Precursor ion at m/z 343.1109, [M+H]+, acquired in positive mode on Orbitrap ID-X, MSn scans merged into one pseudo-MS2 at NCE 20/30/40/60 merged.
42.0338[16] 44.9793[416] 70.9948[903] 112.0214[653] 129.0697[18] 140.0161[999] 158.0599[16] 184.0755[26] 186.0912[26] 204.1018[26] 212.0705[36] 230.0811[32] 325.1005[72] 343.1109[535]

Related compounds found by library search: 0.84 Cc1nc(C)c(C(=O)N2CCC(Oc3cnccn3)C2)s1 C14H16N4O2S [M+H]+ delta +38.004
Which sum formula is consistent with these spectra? C18H18N2O3S
Suggested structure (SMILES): Cc1nc(C)c(C(=O)N2CCCC3(C2)OC(=O)c2ccccc23)s1
